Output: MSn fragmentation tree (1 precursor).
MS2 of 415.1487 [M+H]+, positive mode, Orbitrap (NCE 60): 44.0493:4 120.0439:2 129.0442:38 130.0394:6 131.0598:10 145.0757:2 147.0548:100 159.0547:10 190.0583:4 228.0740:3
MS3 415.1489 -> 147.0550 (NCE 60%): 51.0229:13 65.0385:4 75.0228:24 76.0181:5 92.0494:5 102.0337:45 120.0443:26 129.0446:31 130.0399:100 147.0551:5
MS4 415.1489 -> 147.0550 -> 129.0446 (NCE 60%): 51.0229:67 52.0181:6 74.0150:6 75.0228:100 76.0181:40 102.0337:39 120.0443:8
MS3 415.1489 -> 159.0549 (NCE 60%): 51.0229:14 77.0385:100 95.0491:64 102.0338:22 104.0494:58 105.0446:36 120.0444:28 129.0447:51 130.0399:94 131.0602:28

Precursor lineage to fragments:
C20H18F3N6O+ -(C11H11F3N4)-> C9H7N2O+
1. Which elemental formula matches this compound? C20H17F3N6O
2. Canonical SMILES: c1(N2CC3CN(C(=O)c4cnc5ccccc5n4)CC3C2)nccc(C(F)(F)F)n1
